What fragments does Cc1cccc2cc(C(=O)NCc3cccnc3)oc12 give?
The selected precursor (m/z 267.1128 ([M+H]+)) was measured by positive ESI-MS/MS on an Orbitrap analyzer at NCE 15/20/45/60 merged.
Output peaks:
abundant [above 30% of base peak]: [159.0441 [C10H7O2+] 267.1127 [C16H15N2O2+]]
less abundant [5-30%]: [65.0385 92.0493 [C6H6N+] 103.0541 [C8H7+]]
low abundance [below 5%]: [80.0493 [C5H6N+] 93.0572 [C6H7N+] 110.0599 249.1022 [C16H13N2O+]]
